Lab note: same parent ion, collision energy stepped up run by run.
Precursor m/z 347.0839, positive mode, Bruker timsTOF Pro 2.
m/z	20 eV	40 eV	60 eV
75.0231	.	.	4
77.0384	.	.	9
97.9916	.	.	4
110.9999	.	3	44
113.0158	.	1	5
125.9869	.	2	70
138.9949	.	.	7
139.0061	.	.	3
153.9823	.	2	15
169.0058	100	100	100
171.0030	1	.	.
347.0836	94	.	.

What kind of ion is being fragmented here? [M+H]+. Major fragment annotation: 169.0058 C8H6ClO2+; 153.9823 C7H3ClO2+; 110.9999 C6H4Cl+. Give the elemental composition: C14H19ClN2O4S. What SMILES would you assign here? COc1cc(Cl)ccc1C(=O)N1CCC(CS(N)(=O)=O)CC1. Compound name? [1-(4-chloro-2-methoxybenzoyl)piperidin-4-yl]methanesulfonamide.
